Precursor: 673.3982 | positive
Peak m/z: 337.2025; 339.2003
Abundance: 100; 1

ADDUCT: [2M+H]+
FORMULA: C20H24N4O
PRECURSOR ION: C40H49N8O2+
RDBE: 11
INSTRUMENT: Bruker timsTOF Pro 2
COLLISION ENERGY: 20 eV
CCS: 252.5
